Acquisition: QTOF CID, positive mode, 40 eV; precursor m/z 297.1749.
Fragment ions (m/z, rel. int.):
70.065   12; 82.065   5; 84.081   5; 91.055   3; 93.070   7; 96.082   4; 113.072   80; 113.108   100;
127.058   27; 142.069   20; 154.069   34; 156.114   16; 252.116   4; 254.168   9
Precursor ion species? [M+H]+
Monoisotopic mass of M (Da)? 296.1671
Give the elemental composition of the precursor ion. C14H25N4OS+
Can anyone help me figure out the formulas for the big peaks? 156.114 C7H14N3O+; 154.069 C8H12NS+; 142.069 C7H12NS+; 113.108 C6H13N2+; 113.072 C5H9N2O+
Peak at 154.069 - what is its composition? C8H12NS+
Product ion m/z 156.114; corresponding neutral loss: C7H11NS
Provide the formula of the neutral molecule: C14H24N4OS
How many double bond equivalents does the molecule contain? 5
Please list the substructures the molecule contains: tertiary amine; urea; thiazole
SMILES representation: CC(C)(C)c1cnc(CN2CCCN(C(N)=O)CC2)s1
